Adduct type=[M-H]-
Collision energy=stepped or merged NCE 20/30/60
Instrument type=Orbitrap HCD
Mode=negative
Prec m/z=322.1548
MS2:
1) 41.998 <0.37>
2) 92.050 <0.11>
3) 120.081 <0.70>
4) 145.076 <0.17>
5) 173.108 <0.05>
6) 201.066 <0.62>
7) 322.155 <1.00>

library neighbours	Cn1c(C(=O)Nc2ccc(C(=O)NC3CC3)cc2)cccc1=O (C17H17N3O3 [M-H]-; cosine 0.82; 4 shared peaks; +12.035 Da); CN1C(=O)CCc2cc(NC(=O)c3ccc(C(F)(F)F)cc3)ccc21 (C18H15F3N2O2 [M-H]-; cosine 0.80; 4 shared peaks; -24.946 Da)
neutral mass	323.1634
formula	C19H21N3O2
precursor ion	C19H20N3O2-
fragments	201.066 C11H9N2O2-; 145.076 C9H9N2-; 120.081 C8H10N-; 92.050 C6H6N-; 41.998 CNO-
diagnostic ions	41.998 = cyanate
name	1-(3,5-DIMETHYLPHENYL)-3-(2-OXO-1-PHENYLPYRROLIDIN-3-YL)UREA
smiles	Cc1cc(C)cc(NC(=O)NC2CCN(c3ccccc3)C2=O)c1
